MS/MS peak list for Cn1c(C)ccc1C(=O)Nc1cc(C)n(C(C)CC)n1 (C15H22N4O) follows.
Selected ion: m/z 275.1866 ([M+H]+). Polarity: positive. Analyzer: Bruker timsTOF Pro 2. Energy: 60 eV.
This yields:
short (below 5%): 68.050 / 78.034 / 93.058 / 121.077 / 201.115
medium (5-30%): 67.055 / 77.039 / 79.054 / 94.066 / 96.056 / 124.051
tall (above 30% of base peak): 80.050 / 81.058 / 96.081 / 122.061
Ion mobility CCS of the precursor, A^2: 169.0
